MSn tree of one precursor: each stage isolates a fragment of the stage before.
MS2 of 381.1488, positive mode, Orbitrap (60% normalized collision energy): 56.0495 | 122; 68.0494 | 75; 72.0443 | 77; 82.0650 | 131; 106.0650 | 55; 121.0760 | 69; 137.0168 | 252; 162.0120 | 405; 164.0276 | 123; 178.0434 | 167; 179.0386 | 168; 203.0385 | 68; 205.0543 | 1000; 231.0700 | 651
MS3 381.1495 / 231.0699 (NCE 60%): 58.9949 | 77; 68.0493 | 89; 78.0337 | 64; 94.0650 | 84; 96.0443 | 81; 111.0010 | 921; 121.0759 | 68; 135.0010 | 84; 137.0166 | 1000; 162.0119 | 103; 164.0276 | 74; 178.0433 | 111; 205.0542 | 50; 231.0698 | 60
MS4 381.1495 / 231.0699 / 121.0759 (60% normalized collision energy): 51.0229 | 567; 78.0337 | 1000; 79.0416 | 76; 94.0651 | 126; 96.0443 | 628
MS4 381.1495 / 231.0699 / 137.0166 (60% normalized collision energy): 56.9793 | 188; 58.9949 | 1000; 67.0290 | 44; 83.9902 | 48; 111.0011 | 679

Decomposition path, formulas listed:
C19H21N6OS+, minus C8H10N2O gives C11H11N4S+, minus C4H2N2S gives C7H9N2+
{"adduct": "[M+H]+", "formula": "C19H20N6OS", "smiles": "O=C(CN1CCN(c2ccnc(-c3nccs3)n2)CC1)Nc1ccccc1"}
